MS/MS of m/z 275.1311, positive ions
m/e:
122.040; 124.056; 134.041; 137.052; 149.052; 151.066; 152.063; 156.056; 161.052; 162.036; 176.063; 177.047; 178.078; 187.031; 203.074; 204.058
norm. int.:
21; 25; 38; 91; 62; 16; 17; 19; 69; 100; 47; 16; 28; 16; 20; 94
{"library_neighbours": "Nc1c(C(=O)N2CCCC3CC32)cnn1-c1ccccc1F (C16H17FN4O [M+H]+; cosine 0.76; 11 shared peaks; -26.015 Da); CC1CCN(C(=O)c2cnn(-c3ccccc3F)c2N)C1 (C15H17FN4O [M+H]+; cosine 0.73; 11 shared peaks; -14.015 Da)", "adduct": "[M+H]+", "candidate_formulas": "C14H15FN4O (+3.0 ppm), C10H20F2O6 (+3.8 ppm), C14H23FS2 (+4.8 ppm), C10H21ClF2N2O2 (-7.8 ppm), C13H19FO5 (+7.9 ppm); 21 CHNOPSFCl formulas within 10 ppm", "formula": "C14H15FN4O", "groups": "amide; benzene ring; pyrazole; aryl fluoride", "smiles": "Nc1c(C(=O)NCC2CC2)cnn1-c1ccccc1F", "instrument": "Bruker timsTOF Pro 2", "collision_energy": "40 eV", "ccs": "165.6"}
